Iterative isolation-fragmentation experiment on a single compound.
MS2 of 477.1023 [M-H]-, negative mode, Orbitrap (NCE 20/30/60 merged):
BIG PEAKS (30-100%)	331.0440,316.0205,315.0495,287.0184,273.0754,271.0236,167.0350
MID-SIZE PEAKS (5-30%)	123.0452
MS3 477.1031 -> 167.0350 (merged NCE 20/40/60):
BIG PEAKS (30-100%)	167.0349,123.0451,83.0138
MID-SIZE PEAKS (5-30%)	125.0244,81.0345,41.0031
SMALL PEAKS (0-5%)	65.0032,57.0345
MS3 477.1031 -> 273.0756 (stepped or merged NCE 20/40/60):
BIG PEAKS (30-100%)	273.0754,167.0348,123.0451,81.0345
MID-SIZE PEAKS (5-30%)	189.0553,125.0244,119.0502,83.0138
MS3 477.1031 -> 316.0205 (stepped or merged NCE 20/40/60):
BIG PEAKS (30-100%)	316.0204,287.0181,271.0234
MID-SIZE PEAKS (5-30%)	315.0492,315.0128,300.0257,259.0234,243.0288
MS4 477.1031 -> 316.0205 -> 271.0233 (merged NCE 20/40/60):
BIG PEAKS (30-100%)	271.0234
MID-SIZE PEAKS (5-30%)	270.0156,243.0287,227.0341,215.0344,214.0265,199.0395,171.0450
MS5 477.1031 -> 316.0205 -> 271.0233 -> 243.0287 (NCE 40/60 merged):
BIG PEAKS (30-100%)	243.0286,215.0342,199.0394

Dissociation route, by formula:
C22H21O12- -(C14H14O8)-> C8H7O4-
C22H21O12- -(C7H8O7)-> C15H13O5-
C22H21O12- -(C7H13O4)-> C15H8O8- -(CHO2)-> C14H7O6- -(CO)-> C13H7O5-
FORMULA: C22H22O12
CLASS: Flavonoids / Flavonoid glycosides
NP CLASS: Shikimates and Phenylpropanoids > Flavonoids
SMILES: COc1c(O)cc(-c2oc3cc(O)cc(O)c3c(=O)c2OC2OC(C)C(O)C(O)C2O)cc1O
NAME: Mearnsitrin
REPORTED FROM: Syzygium samarangense, Acacia silvestris, among others
